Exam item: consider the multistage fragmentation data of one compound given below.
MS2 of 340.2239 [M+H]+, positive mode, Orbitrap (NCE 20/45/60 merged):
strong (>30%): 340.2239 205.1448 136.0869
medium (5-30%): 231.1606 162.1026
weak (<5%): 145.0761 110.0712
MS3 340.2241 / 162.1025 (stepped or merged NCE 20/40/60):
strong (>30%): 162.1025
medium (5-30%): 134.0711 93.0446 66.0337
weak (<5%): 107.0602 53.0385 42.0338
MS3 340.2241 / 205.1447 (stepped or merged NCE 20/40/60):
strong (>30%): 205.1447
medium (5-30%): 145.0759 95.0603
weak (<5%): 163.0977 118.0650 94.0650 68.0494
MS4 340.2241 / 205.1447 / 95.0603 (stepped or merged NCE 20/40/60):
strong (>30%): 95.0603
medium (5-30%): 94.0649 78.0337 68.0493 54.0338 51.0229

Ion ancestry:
C18H26N7+, minus C9H14N4 gives C9H12N3+
C18H26N7+, minus C7H9N3 gives C11H17N4+, minus C6H10N2 gives C5H7N2+
Formula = C18H25N7
Smiles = Cc1ccc(N2CCN(c3nc(C)cc(N4CCCC4)n3)CC2)nn1
